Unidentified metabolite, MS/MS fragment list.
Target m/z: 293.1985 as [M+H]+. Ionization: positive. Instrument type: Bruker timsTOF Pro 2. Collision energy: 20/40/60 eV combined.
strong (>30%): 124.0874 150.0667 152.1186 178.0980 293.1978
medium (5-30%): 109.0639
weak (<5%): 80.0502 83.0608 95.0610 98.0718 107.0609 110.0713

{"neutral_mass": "292.1899", "precursor_ion": "C15H25N4O2+", "fragments": "178.0980 C9H12N3O+; 152.1186 C8H14N3+; 124.0874 C6H10N3+", "formula": "C15H24N4O2", "rdbe": "6", "groups": "urea, pyrazole", "name": "3-(3-cyclobutyl-1-methyl-1H-pyrazol-5-yl)-1-(4-methyloxan-4-yl)urea", "smiles": "Cn1nc(C2CCC2)cc1NC(=O)NC1(C)CCOCC1"}
